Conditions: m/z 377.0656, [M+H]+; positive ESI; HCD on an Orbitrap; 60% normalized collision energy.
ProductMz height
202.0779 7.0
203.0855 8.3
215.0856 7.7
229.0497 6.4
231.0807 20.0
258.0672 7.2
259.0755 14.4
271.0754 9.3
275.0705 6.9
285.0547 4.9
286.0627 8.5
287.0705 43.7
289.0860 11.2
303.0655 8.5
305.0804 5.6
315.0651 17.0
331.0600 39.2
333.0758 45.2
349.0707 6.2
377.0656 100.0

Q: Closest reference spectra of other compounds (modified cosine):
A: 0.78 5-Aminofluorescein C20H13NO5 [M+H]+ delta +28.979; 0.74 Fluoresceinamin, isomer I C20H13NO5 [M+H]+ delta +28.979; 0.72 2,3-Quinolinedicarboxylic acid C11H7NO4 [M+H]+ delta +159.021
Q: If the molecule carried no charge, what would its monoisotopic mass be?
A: 376.0583
Q: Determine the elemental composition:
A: C21H12O7
Q: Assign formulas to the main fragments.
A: 333.0758 C20H13O5+, 331.0600 C20H11O5+, 287.0705 C19H11O3+
Q: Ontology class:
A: Organoheterocyclic compounds > Benzopyrans > 1-benzopyrans
Q: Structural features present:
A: carboxylic acid; lactone; phenol; benzene ring
Q: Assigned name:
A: 6-Carboxyfluorescein
Q: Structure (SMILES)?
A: O=C(O)c1ccc2c(c1)C1(OC2=O)c2ccc(O)cc2Oc2cc(O)ccc21
